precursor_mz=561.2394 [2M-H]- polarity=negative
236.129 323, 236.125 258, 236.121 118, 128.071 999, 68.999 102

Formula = C12H18F3NO3
Smiles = CC(C)(CC(=O)N1CCCC1CC(=O)O)C(F)(F)F
Name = 2-[1-(4,4,4-trifluoro-3,3-dimethylbutanoyl)pyrrolidin-2-yl]acetic acid
Instrument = Bruker timsTOF Pro 2
Collision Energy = 60 eV
Ccs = 226.9
